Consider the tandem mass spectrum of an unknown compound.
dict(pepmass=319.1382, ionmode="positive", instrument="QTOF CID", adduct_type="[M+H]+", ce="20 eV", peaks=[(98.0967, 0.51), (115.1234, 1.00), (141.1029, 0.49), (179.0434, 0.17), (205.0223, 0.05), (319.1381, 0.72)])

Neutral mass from [M+H]+: 319.1382 - 1.0073 = 318.1309 Da.
Formula: C13H17F3N4O2, +1.8 ppm, RDBE 6 (one of 45 candidates at 10 ppm).
Peak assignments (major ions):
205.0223 C7H4F3N2O2+, loss of C6H14N2
179.0434 C6H6F3N2O+, loss of C7H12N2O
141.1029 C7H13N2O+, loss of C6H5F3N2O
115.1234 C6H15N2+, loss of C7H3F3N2O2
98.0967 C6H12N+, loss of C7H6F3N3O2
Substructure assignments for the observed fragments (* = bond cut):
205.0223 *C(=O)Nc1cc(C(F)(F)F)c[nH]c1=O
179.0434 *Nc1cc(C(F)(F)F)c[nH]c1=O
141.1029 *C(=O)NC1CCCN(C)C1
115.1234 *NC1CCCN(C)C1
Formula C13H17F3N4O2 - structure CN1CCCC(NC(=O)Nc2cc(C(F)(F)F)c[nH]c2=O)C1.
Stereo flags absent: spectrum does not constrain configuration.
